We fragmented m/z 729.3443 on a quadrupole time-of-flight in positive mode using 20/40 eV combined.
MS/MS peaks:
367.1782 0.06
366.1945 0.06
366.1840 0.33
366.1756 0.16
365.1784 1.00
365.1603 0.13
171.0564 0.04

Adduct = [2M+H]+
Formula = C21H21FN4O
Precursor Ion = C42H43F2N8O2+
